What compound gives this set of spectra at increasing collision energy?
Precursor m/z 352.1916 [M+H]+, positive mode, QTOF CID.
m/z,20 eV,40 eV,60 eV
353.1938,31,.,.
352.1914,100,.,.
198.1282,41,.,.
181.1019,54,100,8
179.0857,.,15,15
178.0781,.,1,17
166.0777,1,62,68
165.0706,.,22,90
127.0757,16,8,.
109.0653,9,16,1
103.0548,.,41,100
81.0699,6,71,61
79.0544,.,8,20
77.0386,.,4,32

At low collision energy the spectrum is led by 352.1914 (C22H26NO3+); at high energy, 103.0548 (C8H7+) takes over.
- Molecular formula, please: C22H25NO3
- What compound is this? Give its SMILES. C(NC(=O)C1CCC(C(=O)O)CC1)C(c1ccccc1)c1ccccc1
